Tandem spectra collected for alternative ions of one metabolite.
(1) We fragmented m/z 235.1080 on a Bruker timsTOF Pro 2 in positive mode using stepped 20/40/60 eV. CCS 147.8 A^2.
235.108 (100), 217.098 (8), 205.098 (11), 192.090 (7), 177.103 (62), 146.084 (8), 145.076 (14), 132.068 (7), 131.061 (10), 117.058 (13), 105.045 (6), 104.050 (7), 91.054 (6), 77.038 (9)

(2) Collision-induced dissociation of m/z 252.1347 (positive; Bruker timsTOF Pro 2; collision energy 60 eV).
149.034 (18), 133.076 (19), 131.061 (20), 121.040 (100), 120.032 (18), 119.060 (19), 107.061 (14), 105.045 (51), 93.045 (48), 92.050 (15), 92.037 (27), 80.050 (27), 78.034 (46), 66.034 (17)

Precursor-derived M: 251.1273 from 235.1080 as [M+H-NH3]+; 251.1274 from 252.1347 as [M+H]+.
1. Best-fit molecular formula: C12H17N3O3
2. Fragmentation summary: from the [M+H-NH3]+ precursor, 217.098 C12H13N2O2+; 205.098 C11H13N2O2+; 177.103 C10H13N2O+; 146.084 C9H10N2+; 145.076 C9H9N2+
3. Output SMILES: COc1ncc(NCC2(C)COC2)cc1C(N)=O
